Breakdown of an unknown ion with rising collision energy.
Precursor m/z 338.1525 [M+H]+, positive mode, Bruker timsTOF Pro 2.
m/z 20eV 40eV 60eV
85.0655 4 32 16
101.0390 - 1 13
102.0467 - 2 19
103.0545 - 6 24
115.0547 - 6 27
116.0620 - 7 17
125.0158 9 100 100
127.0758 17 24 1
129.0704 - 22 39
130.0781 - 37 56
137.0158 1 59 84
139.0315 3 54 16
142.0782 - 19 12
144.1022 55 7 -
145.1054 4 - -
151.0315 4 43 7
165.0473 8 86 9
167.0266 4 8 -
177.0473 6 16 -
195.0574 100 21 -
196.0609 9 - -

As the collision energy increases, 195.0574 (C11H12ClO+) gives way to 125.0158 (C7H6Cl+) as the dominant ion.
1. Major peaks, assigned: 195.0574 C11H12ClO+; 177.0473 C11H10Cl+; 165.0473 C10H10Cl+; 151.0315 C9H8Cl+; 144.1022 C7H14NO2+; 142.0782 C11H10+; 139.0315 C8H8Cl+; 137.0158 C8H6Cl+
2. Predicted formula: C18H24ClNO3
3. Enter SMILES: COC(=O)CC1(CNC2(c3ccc(Cl)cc3)CCOCC2)CC1
